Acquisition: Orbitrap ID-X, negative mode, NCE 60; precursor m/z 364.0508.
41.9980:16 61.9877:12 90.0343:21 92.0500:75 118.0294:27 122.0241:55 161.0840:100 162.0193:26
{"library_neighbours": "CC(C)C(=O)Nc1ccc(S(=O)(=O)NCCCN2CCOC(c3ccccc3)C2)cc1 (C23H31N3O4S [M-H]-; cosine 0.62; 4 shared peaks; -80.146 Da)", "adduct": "[M-H]-", "neutral_mass": "365.0585", "formula": "C18H17Cl2NO3", "fragments": "162.0193 C8H4NO3-, 161.0840 C10H11NO-, 118.0294 C7H4NO-, 92.0500 C6H6N-, 90.0343 C6H4N-, 41.9980 CNO-", "diagnostic_ions": "41.9980 = cyanate", "smiles": "CC(C)C(=O)Nc1cccc(C(=O)OCc2ccc(Cl)c(Cl)c2)c1"}
